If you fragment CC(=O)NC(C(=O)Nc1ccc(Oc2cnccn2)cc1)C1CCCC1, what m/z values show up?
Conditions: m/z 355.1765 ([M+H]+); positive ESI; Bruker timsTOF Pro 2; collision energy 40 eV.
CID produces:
#1 [81.071, 11]
#2 [92.051, 6]
#3 [93.058, 7]
#4 [98.097, 100]
#5 [140.108, 62]
#6 [160.088, 6]
#7 [188.082, 33]
